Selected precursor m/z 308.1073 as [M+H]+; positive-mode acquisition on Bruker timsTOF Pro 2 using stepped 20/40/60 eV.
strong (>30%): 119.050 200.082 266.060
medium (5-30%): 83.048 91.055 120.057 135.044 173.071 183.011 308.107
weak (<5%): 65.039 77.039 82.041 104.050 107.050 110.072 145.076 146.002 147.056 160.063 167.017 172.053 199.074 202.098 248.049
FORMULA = C14H17N3O3S
SMILES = CC(C)n1nccc1NS(=O)(=O)c1ccc2c(c1)CCO2
NAME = N-[1-(propan-2-yl)-1H-pyrazol-5-yl]-2,3-dihydro-1-benzofuran-5-sulfonamide
